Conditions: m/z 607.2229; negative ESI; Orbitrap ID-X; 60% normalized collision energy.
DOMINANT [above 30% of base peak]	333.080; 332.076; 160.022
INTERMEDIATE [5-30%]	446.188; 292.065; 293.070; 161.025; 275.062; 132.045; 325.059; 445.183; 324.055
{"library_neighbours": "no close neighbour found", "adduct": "[M]-", "candidate_formulas": "C28H37F4NO7S (-0.6 ppm), C32H32F3N5O2S (-0.9 ppm), C26H39F2N3O7S2 (+4.3 ppm); 315 CHNOPSFCl formulas within 5 ppm", "formula": "C32H32F3N5O2S", "class": "Benzenoids > Benzene and substituted derivatives > Anilides", "smiles": "CCN1CCN(Cc2ccc(NC(=O)c3ccc(C)c(NC(=O)c4cncc(-c5cccs5)c4)c3)cc2C(F)(F)F)CC1", "name": "ALW-II-41-27"}
